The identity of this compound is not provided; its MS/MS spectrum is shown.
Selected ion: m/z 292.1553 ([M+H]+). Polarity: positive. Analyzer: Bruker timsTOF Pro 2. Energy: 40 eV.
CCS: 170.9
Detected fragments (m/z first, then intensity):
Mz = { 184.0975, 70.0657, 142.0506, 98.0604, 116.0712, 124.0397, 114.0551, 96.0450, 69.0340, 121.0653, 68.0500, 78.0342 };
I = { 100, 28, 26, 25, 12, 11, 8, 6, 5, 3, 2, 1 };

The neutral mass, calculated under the [M+H]+ assumption, is 292.1553 - 1.0073 = 291.1480 Da.
Within 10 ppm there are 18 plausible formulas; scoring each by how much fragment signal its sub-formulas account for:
C13H22FNO5 -0.6 ppm, 93%
C16H21NO4 +3.3 ppm, 100%
C10H22N5O3P +6.9 ppm, 100%
C13H25NO4S -8.3 ppm, 93%
C9H18FN7O3 +8.6 ppm, 100%
Fragment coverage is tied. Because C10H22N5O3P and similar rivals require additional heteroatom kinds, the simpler C16H21NO4 is chosen (+3.3 ppm; RDBE 7).
So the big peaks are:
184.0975 C9H14NO3+, loss of C7H8O
142.0506 C6H8NO3+, loss of C10H14O
116.0712 C5H10NO2+, loss of C11H12O2
98.0604 C5H8NO+, loss of C11H14O3
70.0657 C4H8N+, loss of C12H14O4; pyrrolinium (proline/pyrrolidine immonium)
Conclusion: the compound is Cc1ccccc1OCCCC(=O)N1CCC(C(=O)O)C1, formula C16H21NO4.
